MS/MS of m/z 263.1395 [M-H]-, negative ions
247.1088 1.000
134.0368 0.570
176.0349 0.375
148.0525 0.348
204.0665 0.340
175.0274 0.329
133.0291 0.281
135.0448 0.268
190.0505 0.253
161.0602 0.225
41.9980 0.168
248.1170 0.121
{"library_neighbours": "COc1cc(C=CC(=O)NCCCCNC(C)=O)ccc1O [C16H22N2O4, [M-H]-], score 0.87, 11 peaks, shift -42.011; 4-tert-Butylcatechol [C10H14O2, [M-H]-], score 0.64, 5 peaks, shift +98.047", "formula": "C14H20N2O3", "fragments": "247.1088 C13H15N2O3-; 204.0665 C11H10NO3-; 176.0349 C9H6NO3-; 148.0525 C9H8O2-; 134.0368 C8H6O2-", "diagnostic_ions": "41.9980 = cyanate", "class": "Cinnamic acids and derivatives", "groups": "amide; phenol; methoxy; primary amine; benzene ring", "smiles": "COc1cc(C=CC(=O)NCCCCN)ccc1O", "name": "Feruloylputrescine", "main_family": "Solanaceae", "instrument": "Orbitrap ID-X", "collision_energy": "NCE 60"}
